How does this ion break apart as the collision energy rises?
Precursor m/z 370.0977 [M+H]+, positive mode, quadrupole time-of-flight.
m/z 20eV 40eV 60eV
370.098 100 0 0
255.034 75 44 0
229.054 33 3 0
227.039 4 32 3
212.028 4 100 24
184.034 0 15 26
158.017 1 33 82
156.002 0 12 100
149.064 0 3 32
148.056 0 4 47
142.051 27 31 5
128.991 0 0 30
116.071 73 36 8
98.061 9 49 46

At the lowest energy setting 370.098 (C16H18ClFN3O4+) is the base peak; at the highest, 156.002 (C7H4ClFN+) is.
- Interpreted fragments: 255.034 C11H9ClFN2O2+; 229.054 C10H11ClFN2O+; 227.039 C10H9ClFN2O+; 212.028 C10H8ClFNO+; 184.034 C9H8ClFN+; 158.017 C7H6ClFN+; 156.002 C7H4ClFN+; 149.064 C9H8FN+
- Write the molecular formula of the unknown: C16H17ClFN3O4
- SMILES: O=C(O)C1CCN(C(=O)NC2CCN(c3ccc(F)c(Cl)c3)C2=O)C1
